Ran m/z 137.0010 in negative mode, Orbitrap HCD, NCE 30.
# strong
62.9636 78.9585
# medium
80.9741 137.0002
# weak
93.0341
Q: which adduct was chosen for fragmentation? [M-H]-
Deduce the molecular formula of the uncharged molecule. C3H7O4P
Structure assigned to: Fosfomycin
Structure, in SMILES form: CC1OC1P(=O)(O)O
Has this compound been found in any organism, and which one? Streptomyces wedmorensis, Streptomyces fradiae, among others
